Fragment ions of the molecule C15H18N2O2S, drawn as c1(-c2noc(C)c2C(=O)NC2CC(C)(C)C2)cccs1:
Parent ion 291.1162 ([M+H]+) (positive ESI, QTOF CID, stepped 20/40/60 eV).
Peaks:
strong (>30%): 122.006 [C6H4NS+] 150.001 [C7H4NOS+] 192.012 [C9H6NO2S+]
medium (5-30%): 78.034 209.038 [C9H9N2O2S+] 291.116 [C15H19N2O2S+]
weak (<5%): 83.086 [C6H11+] 94.995 194.011
